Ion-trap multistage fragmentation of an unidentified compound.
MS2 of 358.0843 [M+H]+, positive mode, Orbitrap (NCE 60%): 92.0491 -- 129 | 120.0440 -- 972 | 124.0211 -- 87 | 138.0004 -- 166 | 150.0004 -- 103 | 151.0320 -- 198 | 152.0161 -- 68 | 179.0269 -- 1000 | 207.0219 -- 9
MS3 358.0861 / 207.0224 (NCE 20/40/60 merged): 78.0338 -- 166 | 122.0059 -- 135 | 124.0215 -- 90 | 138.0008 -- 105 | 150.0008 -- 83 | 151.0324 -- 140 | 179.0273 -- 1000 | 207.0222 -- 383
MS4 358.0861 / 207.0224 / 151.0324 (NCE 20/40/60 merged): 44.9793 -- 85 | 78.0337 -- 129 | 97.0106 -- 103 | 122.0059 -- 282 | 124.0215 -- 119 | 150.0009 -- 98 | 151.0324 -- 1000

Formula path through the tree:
C17H16N3O4S+, minus C8H9NO2 gives C9H7N2O2S+, minus C2O2 gives C7H7N2S+
- Which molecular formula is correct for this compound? C17H15N3O4S
- Structural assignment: COC(=O)c1ccccc1NC(=O)CSc1[nH]c(=O)cc(C)c1C#N
